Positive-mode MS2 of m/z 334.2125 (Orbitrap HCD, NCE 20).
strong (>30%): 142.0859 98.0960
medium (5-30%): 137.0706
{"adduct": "[M+H]+", "neutral_mass": "333.2052", "formula": "C18H27N3O3", "fragments": "142.0859 C7H12NO2+, 137.0706 C7H9N2O+, 98.0960 C6H12N+", "rdbe": "7", "smiles": "CC(C)(C)OC(=O)N1CCC(COc2cc3c(nn2)CCC3)CC1", "name": "tert-butyl 4-({5H,6H,7H-cyclopenta[c]pyridazin-3-yloxy}methyl)piperidine-1-carboxylate"}
